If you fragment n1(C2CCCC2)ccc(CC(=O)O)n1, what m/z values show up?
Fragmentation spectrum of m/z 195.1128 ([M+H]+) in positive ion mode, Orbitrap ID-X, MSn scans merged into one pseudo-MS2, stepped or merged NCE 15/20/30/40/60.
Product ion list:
# intense
195.113 149.107 81.044
# moderate
127.050 99.055 69.070 54.034 41.038
